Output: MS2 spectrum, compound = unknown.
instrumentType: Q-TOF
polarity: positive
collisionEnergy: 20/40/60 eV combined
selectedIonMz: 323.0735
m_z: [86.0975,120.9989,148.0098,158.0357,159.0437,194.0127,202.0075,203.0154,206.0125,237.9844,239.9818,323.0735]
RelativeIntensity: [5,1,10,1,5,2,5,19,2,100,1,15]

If [M+H]+ is correct, the neutral compound is 323.0735 - 1.0073 = 322.0662 Da.
Formula: C14H15ClN4OS, +2.2 ppm, RDBE 9 (one of 90 candidates at 10 ppm).
Interpretation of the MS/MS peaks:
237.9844 C9H5ClN3OS+, loss of piperidine (C5H11N)
202.0075 C9H4N3OS+, loss of C5H12ClN
86.0975 C5H12N+, loss of C9H4ClN3OS
Taken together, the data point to N(C(=O)N1CCCCC1)c1cnc(-c2ccc(Cl)s2)nc1 (C14H15ClN4OS).
